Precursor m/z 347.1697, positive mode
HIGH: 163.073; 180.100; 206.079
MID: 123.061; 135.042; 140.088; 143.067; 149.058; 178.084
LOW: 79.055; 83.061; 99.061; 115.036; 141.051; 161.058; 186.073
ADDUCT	[M+H]+
FORMULA	C15H21F3N4O2
FRAGMENTS	206.079 C9H11F3NO+, 180.100 C8H13F3N+, 178.084 C8H11F3N+, 163.073 C8H10F3+, 143.067 C8H9F2+
SMILES	CCC(NC(=O)N1CC2CCCC2(C(F)(F)F)C1)c1noc(C)n1
INSTRUMENT	Bruker timsTOF Pro 2
COLLISION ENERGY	40 eV
CCS	176.7
